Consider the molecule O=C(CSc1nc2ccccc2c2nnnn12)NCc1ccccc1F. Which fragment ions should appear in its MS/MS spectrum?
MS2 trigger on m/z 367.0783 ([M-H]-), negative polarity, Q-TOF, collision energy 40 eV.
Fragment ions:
m/z	norm. int.	ion
114.0350	82	C8H4N-
117.0462	89
141.0461	108
142.0414	999
146.0075	429
156.0443	829
160.0221	149	C9H6NS-
174.0133	187
202.0193	158	C8H4N5S-
217.0775	524
248.0417	157
249.0494	488
CCS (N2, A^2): 181.0
